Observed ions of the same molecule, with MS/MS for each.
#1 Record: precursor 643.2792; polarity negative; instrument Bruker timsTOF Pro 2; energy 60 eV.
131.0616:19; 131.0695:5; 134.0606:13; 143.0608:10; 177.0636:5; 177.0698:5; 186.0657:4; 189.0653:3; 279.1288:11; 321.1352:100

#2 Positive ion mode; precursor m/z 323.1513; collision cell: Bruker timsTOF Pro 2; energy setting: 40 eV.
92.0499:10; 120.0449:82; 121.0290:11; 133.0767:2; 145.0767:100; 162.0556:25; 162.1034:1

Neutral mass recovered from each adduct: 322.1432 from 643.2792 as [2M-H]-; 322.1440 from 323.1513 as [M+H]+.
- Top-ranked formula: C18H18N4O2
- What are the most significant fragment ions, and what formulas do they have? from the [M+H]+ precursor, 162.0556 C9H8NO2+; 145.0767 C9H9N2+; 120.0449 C7H6NO+; 92.0499 C6H6N+
- Predicted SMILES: CC(=O)Nc1ccc(C(=O)NCCc2nc3ccccc3[nH]2)cc1
